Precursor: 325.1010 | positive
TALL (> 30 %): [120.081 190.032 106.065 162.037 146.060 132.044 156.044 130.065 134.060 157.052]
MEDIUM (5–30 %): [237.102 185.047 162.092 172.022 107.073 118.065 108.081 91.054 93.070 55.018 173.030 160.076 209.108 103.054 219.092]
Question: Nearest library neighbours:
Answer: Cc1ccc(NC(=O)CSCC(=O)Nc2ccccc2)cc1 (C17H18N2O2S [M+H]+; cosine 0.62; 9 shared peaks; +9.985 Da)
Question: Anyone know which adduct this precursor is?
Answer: [M+H]+
Question: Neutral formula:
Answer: C18H16N2O2S
Question: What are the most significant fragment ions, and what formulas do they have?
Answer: 190.032 C10H8NOS+, 162.037 C9H8NS+, 156.044 C10H6NO+, 146.060 C9H8NO+, 132.044 C8H6NO+, 130.065 C9H8N+, 120.081 C8H10N+, 106.065 C7H8N+
Question: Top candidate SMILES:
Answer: Cc1ccc(N2C(=O)CCSC23C(=O)Nc2ccccc23)cc1
Question: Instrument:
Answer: Orbitrap ID-X
Question: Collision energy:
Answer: NCE 60%
